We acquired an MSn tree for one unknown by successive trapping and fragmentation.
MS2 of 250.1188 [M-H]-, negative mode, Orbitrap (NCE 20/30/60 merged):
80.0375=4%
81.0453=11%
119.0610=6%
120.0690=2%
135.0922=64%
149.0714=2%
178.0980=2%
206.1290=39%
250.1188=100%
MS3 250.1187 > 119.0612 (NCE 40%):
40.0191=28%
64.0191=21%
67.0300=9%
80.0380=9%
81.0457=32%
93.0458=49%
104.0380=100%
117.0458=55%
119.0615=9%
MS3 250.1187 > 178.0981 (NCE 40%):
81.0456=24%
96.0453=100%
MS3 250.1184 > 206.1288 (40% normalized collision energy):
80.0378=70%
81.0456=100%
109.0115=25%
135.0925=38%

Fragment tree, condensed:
C12H16N3O3- -(C5H9NO3)-> C7H7N2-
C12H16N3O3- -(C3H4O2)-> C9H12N3O-
C12H16N3O3- -(CO2)-> C11H16N3O-
formula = C12H17N3O3
smiles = CCN1C(=O)CCC(C(=O)O)C1c1nccn1C
